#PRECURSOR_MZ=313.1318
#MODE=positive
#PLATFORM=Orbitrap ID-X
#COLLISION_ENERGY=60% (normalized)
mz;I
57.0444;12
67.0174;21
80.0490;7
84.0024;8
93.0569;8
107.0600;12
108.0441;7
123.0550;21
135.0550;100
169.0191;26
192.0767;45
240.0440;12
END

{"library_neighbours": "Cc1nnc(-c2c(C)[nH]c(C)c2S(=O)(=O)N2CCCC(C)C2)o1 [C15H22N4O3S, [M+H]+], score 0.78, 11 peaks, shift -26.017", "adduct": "[M+H]+", "formula": "C13H20N4O3S", "fragments": "240.0440 C9H10N3O3S+; 93.0569 C6H7N+; 57.0444 C2H5N2+", "smiles": "CCC(C)NS(=O)(=O)c1c(C)[nH]c(C)c1-c1nnc(C)o1", "name": "N-(BUTAN-2-YL)-2,5-DIMETHYL-4-(5-METHYL-1,3,4-OXADIAZOL-2-YL)-1H-PYRROLE-3-SULFONAMIDE"}
